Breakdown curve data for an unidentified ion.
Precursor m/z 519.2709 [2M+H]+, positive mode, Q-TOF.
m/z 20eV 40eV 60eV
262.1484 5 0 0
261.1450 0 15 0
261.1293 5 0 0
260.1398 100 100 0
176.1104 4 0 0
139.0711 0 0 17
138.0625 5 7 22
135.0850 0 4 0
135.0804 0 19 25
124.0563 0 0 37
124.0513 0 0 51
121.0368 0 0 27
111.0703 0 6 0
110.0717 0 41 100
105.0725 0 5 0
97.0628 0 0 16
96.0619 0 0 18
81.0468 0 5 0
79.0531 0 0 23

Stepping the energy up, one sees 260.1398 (C14H18N3O2+) lose its lead to 110.0717 (C5H8N3+).
What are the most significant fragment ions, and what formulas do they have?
260.1398 C14H18N3O2+, 135.0804 C9H11O+, 124.0513 C5H6N3O+, 110.0717 C5H8N3+, 79.0531 C6H7+
Formula:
C14H17N3O2
Which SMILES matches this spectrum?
c1(OCC(=O)Nc2c[nH]nc2C)cc(C)cc(C)c1
